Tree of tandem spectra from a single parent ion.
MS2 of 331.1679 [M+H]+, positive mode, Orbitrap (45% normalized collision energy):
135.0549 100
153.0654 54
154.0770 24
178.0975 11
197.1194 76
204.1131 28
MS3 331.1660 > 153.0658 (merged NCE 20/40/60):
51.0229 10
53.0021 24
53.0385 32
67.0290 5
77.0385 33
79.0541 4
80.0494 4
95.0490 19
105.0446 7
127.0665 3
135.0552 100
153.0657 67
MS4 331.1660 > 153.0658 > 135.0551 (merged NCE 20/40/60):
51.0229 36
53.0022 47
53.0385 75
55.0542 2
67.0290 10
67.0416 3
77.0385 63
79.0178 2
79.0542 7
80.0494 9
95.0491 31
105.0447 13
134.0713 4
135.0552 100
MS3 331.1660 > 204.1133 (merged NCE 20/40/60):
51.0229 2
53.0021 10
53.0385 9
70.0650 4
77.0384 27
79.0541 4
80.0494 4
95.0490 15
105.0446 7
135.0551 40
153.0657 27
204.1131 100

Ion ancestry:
C16H20FN6O+ -(C5H6FN3)-> C11H14N3O+
What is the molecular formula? C16H19FN6O
Putative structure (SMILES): Cc1ncnc(N2CCN(C(=O)c3cc(C4CC4)[nH]n3)CC2)c1F
